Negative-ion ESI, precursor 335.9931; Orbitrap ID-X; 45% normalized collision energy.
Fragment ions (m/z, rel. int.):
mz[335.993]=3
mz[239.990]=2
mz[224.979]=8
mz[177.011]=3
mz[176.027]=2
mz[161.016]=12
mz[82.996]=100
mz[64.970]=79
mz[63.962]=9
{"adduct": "[M-H]-", "formula": "C15H12ClNO2S2", "smiles": "O=S(=O)(NCc1cccs1)c1ccc(Cl)c2ccccc12"}
